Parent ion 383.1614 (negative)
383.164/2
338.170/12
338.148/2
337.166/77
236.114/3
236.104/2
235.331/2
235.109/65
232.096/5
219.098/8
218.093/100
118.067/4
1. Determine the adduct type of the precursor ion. [M-H]-
2. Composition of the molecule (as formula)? C21H24N2O5
3. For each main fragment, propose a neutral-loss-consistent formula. 235.109 C12H15N2O3-, 232.096 C13H14NO3-, 218.093 C13H14O3-, 118.067 C8H8N-
4. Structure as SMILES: CCN(CC(=O)Nc1ccc2c(c1)OCCO2)C(=O)Cc1ccc(OC)cc1
5. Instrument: Bruker timsTOF Pro 2
6. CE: 20 eV
7. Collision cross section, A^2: 202.4
